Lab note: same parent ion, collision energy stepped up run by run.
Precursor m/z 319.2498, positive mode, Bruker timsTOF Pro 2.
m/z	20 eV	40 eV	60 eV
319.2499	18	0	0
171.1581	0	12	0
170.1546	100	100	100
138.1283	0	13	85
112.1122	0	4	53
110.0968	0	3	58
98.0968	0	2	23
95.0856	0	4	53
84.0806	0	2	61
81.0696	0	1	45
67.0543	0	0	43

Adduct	[M+H]+
Formula	C18H30N4O
Smiles	COCCC1CCCCN(Cc2nnc(C3CC3)n2C2CC2)C1
